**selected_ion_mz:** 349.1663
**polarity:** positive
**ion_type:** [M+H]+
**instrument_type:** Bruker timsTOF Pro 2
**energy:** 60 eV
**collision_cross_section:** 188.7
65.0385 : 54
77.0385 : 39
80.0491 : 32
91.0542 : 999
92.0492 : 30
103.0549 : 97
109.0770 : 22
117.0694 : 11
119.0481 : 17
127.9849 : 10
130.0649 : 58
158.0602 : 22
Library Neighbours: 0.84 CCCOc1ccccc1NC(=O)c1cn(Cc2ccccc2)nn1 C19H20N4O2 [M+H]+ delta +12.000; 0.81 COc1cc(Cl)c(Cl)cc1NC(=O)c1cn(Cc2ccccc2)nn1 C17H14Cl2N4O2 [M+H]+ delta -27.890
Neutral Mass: 348.1586
Candidate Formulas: C20H20N4O2 (+1.1 ppm), C10H26F2N6OS2 (+3.6 ppm), C15H18F2N8 (-9.3 ppm), C12H21FN6O5 (+9.4 ppm); 62 CHNOPSFCl formulas within 10 ppm
Formula: C20H20N4O2
Rdbe: 13
Smiles: c1ccccc1Cn1cc(C(=O)N2CCC(Oc3ccccc3)C2)nn1
